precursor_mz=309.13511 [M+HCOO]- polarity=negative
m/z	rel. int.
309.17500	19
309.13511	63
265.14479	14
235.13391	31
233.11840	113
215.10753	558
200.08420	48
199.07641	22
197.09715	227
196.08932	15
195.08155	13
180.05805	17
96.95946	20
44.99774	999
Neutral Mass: 264.1362
Formula: C15H20O4
Precursor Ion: C16H21O6-
Fragments: 235.13391 C14H19O3-; 233.11840 C14H17O3-; 215.10753 C14H15O2-; 200.08420 C13H12O2-; 197.09715 C14H13O-
Class: Lipids and lipid-like molecules / Prenol lipids
Np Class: Terpenoids > Sesquiterpenoids
Smiles: CC1=C2C(=CC(C)(CO)C2O)C(=O)C(C)(O)C12CC2
Name: (3S,6S,7R)-illudin S
Instrument: Orbitrap ID-X, MSn scans merged into one pseudo-MS2
Collision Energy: merged NCE 15/20/40/60
